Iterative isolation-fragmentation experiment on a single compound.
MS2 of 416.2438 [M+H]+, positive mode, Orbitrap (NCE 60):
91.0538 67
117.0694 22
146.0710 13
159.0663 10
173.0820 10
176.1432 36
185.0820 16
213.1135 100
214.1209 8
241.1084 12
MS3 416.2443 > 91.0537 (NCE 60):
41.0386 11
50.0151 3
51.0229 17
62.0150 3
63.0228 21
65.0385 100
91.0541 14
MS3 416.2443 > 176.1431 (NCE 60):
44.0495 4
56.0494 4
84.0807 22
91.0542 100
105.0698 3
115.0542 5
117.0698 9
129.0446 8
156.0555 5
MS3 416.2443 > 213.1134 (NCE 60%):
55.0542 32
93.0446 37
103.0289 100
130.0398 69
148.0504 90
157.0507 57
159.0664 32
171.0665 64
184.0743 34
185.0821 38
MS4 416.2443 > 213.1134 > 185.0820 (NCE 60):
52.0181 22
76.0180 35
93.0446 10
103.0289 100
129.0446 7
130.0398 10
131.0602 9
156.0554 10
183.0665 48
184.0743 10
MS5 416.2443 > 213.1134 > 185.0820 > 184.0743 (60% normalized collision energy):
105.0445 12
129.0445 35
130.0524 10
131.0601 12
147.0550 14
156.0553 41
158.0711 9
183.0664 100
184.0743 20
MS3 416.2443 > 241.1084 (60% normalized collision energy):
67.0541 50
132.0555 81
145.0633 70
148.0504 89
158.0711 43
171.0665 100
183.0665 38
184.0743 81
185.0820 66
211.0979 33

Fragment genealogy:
C25H30N5O+ -(C18H23N5O)-> C7H7+
C25H30N5O+ -(C13H12N4O)-> C12H18N+
C25H30N5O+ -(C13H17NO)-> C12H13N4+ -(C2H4)-> C10H9N4+ -(H)-> C10H8N4+
C25H30N5O+ -(C12H17N)-> C13H13N4O+
Formula: C25H29N5O
Name: 3-(4-BENZYLPIPERIDINE-1-CARBONYL)-1-{PYRIDO[2,3-B]PYRAZIN-7-YL}PIPERIDINE
Smiles: O=C(C1CCCN(c2cnc3nccnc3c2)C1)N1CCC(Cc2ccccc2)CC1
